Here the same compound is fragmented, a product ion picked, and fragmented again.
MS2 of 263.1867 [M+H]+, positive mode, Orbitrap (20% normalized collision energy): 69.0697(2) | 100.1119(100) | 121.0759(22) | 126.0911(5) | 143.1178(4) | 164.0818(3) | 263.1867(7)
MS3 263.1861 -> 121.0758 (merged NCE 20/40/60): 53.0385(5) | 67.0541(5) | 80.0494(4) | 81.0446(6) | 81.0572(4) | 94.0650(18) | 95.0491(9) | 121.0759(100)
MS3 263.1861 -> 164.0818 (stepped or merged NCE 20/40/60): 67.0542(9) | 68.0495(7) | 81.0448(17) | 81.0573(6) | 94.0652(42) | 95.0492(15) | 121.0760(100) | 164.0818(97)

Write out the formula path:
C14H23N4O+ -(C7H14N2O)-> C7H9N2+
C14H23N4O+ -(C6H13N)-> C8H10N3O+
1. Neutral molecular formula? C14H22N4O
2. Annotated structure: CN(C(=O)NC1CCc2cn[nH]c2C1)C1CCCC1
